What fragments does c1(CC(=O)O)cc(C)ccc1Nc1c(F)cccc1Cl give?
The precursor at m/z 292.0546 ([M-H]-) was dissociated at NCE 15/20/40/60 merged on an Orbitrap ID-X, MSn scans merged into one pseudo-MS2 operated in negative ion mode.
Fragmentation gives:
ms2 = {248.064: 100, 212.087: 16, 228.058: 7, 211.079: 5, 192.081: 2}
